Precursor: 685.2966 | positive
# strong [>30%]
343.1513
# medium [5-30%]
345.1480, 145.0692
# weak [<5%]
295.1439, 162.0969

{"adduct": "[2M+H]+", "formula": "C16H26N2O2S2", "precursor_ion": "C32H53N4O4S4+", "smiles": "CSC1(CNC(=O)NC(C)Cc2ccc(C)s2)CCOCC1", "instrument": "Bruker timsTOF Pro 2", "collision_energy": "20 eV", "ccs": "260.6"}
